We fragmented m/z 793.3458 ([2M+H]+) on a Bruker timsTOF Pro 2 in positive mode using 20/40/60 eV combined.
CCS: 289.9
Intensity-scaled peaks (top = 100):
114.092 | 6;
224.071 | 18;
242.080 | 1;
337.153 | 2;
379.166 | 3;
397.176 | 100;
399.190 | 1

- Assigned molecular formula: C22H24N2O5
- What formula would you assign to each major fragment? 397.176 C22H25N2O5+, 224.071 C14H10NO2+, 114.092 C6H12NO+
- What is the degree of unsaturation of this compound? 12
- Identify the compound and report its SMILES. N(CCC(=O)O)(CC1CCCO1)C(=O)c1ccc(C(=O)Nc2ccccc2)cc1
